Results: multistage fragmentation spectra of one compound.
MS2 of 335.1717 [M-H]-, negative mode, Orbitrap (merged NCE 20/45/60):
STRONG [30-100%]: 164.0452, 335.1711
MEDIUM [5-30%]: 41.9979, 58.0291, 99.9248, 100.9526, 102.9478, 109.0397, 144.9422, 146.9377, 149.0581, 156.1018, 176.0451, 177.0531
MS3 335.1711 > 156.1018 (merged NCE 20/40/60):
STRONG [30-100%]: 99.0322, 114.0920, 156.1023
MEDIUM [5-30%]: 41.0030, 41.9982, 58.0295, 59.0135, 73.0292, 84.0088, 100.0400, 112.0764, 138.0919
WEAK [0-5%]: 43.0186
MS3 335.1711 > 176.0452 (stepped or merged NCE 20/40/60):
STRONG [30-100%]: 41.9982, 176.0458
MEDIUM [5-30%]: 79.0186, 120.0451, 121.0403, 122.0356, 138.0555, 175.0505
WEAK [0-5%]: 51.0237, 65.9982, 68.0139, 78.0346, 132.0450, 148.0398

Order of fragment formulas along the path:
C16H23N4O4- -(C8H17NO2)-> C8H6N3O2-
FORMULA	C16H24N4O4
SMILES	CCC(C)C(CO)NC(=O)CCc1c(C)[nH]c2cc(=O)[nH]n2c1=O
